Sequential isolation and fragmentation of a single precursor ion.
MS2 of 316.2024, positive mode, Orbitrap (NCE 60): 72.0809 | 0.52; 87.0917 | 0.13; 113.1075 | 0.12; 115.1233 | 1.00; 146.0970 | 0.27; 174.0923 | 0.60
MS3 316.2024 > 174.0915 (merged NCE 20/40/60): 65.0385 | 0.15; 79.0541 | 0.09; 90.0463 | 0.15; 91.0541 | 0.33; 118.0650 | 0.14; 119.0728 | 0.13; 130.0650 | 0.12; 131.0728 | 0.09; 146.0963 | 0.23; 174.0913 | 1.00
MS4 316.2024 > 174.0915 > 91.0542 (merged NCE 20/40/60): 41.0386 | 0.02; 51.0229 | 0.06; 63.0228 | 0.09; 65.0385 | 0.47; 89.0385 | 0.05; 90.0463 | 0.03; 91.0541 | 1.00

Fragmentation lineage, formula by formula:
C18H26N3O2+ -(C7H14N2O)-> C11H12NO+ -(C4H5NO)-> C7H7+
State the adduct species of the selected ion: [M+H]+
Molecular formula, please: C18H25N3O2
Structure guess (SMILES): CCN1CCN(C(=O)Cc2cccc(N3CCCC3=O)c2)CC1
